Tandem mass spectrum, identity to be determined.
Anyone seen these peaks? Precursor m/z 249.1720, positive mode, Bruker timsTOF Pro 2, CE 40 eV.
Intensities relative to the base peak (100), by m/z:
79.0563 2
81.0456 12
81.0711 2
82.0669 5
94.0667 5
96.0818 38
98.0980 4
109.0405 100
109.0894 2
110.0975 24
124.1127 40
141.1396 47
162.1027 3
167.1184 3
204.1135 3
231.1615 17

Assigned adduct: [M+H]+. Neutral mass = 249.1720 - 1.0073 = 248.1647 Da.
7 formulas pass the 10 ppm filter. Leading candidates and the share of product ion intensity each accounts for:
C10H21FN4O2 -0.5 ppm, 59%
C11H25N2O2P -2.6 ppm, 57%
C13H20N4O +4.1 ppm, 95%
C10H24N4OS -9.5 ppm, 50%
Looks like C13H20N4O is the answer: fragments fit, +4.1 ppm, RDBE 6.
Working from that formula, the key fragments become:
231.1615 C13H19N4+, loss of water (H2O)
141.1396 C8H17N2+, loss of C5H4N2O
124.1127 C8H14N+, loss of C5H7N3O
110.0975 C7H12N+, loss of C6H9N3O
109.0405 C5H5N2O+, loss of C8H16N2
96.0818 C6H10N+, loss of C7H11N3O
81.0456 C4H5N2+, loss of C9H16N2O
Pieces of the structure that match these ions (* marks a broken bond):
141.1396 *N1CCC2CCN(C)CC21
124.1127 *CCC1CCN(C)CC1*
110.0975 *CC1CCN(C)CC1*
109.0405 *C(=O)c1c[nH]c(C)n1
In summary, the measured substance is Cc1nc(C(=O)N2CCC3CCN(C)CC32)c[nH]1, of composition C13H20N4O.
Some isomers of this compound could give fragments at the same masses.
